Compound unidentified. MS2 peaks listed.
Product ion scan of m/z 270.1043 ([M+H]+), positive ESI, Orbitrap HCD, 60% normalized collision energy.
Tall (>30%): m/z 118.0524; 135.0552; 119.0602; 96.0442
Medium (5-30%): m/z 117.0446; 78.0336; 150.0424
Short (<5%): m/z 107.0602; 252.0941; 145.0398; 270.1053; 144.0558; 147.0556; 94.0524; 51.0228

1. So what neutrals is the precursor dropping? H2O (water) to 252.0941
2. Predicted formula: C15H12FN3O
3. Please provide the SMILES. Cc1cc(F)ccc1NC(=O)c1ccc2nccn2c1
